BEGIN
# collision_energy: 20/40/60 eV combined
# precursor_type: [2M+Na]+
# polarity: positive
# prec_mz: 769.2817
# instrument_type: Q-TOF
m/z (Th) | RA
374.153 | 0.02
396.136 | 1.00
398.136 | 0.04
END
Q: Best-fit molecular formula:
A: C19H23N3O3S
